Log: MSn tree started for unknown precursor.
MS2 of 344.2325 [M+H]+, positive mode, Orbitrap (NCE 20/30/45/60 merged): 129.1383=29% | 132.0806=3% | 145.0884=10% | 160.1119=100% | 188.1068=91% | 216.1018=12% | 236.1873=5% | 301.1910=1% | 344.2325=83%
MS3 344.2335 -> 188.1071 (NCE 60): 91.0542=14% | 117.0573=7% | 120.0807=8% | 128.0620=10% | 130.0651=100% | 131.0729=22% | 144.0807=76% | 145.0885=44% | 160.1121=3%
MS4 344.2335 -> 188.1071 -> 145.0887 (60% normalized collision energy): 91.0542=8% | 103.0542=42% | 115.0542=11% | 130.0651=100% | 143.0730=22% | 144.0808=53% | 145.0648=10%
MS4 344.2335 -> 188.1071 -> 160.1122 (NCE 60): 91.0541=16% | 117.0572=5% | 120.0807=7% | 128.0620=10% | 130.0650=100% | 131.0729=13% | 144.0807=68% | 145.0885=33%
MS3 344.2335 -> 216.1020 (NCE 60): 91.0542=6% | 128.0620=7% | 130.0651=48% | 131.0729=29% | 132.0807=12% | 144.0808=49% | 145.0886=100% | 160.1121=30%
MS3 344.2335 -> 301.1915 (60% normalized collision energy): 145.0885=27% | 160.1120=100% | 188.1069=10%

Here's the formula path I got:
C20H30N3O2+ -(C8H16N2O)-> C12H14NO+ -(C2H3O)-> C10H11N+
C20H30N3O2+ -(C8H16N2O)-> C12H14NO+ -(CO)-> C11H14N+
C20H30N3O2+ -(C7H16N2)-> C13H14NO2+
C20H30N3O2+ -(C2H5N)-> C18H25N2O2+
{"formula": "C20H29N3O2", "name": "3,3,5-TRIMETHYL-1-[2-OXO-2-(4-PROPYLPIPERAZIN-1-YL)ETHYL]-2,3-DIHYDRO-1H-INDOL-2-ONE", "smiles": "CCCN1CCN(C(=O)CN2C(=O)C(C)(C)c3cc(C)ccc32)CC1"}
